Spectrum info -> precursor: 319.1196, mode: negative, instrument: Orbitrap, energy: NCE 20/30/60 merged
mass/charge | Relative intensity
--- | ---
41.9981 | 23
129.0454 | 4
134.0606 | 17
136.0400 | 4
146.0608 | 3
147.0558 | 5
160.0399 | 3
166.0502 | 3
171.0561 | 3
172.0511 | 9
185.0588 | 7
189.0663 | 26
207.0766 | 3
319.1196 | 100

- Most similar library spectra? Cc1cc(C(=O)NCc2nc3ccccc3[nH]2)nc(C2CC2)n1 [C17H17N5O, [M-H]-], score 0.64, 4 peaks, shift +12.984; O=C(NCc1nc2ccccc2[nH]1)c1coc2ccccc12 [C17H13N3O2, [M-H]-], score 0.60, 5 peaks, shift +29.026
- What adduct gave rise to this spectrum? [M-H]-
- State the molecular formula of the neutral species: C18H16N4O2
- Which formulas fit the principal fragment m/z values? 189.0663 C10H9N2O2-, 185.0588 C10H7N3O-, 172.0511 C9H6N3O-, 134.0606 C8H8NO-, 129.0454 C8H5N2-, 41.9981 CNO-
- Any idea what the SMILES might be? NC(=O)c1cccc(CCNC(=O)c2ccc3nccnc3c2)c1
